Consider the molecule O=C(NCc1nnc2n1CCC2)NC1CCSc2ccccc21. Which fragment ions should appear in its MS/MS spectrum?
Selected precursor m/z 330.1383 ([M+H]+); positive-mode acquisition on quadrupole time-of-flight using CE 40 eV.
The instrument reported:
105.0698/32(C8H9+) 110.0715/263(C5H8N3+) 115.0546/118(C9H7+) 116.0624/403(C9H8+) 122.0719/999(C6H8N3+) 134.0192/67(C8H6S+) 139.0986/483(C6H11N4+) 147.0269/26(C9H7S+) 149.0426/802(C9H9S+) 151.0397/58 165.0776/500(C7H9N4O+) 182.1044/131(C7H12N5O+)
Collision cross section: 179.2
